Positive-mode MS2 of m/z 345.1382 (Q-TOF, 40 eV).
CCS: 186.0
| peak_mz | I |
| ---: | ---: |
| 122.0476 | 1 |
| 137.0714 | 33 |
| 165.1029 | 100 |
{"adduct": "[M+H]+", "neutral_mass": "344.1307", "formula": "C17H20N4O2S", "fragments": "165.1029 C9H13N2O+, 137.0714 C7H9N2O+", "smiles": "CCn1nc(C(C)C)cc1C(=O)Nc1nc2c(OC)cccc2s1", "name": "1-ethyl-N-(4-methoxy-1,3-benzothiazol-2-yl)-3-(propan-2-yl)-1H-pyrazole-5-carboxamide"}
